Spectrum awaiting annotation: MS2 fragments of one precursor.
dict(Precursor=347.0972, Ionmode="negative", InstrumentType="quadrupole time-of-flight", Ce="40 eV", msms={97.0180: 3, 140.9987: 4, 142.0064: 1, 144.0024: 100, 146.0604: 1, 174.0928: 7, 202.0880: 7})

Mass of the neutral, [M-H]- basis: 347.0972 + 1.0073 = 348.1045 Da
Mass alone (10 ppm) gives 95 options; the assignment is C18H18ClFN2O2, error +1.1 ppm, RDBE 10.
Working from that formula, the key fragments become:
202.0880 C12H12NO2-, loss of C6H5ClFN
174.0928 C11H12NO-, loss of C7H5ClFNO
144.0024 C6H4ClFN-, loss of C12H13NO2
Fragment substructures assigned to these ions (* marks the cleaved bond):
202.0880 *C(=O)CCC(=O)NC(C)c1ccccc1
174.0928 *CCC(=O)NC(C)c1ccccc1
144.0024 *Nc1cccc(Cl)c1F
In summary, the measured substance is CC(NC(=O)CCC(=O)Nc1cccc(Cl)c1F)c1ccccc1, of composition C18H18ClFN2O2.
